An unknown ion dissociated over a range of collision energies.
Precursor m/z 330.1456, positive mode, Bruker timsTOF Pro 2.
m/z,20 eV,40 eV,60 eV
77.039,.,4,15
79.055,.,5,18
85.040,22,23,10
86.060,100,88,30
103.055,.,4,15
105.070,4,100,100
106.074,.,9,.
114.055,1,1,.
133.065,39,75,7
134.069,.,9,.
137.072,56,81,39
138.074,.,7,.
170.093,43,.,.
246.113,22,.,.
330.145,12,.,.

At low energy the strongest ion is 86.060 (C4H8NO+), but at high energy 105.070 (C8H9+) outgrows it.
Question: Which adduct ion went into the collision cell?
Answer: [M+H]+
Question: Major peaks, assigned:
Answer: 246.113 C14H16NO3+, 170.093 C7H12N3O2+, 137.072 C7H9N2O+, 133.065 C9H9O+, 105.070 C8H9+, 103.055 C8H7+, 86.060 C4H8NO+, 85.040 C3H5N2O+
Question: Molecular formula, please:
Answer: C17H19N3O4
Question: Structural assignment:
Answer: o1c(C)nnc1C1COCCN1C(=O)C1Oc2ccccc2C1C
Question: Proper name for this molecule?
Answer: 3-(5-methyl-1,3,4-oxadiazol-2-yl)-4-(3-methyl-2,3-dihydro-1-benzofuran-2-carbonyl)morpholine
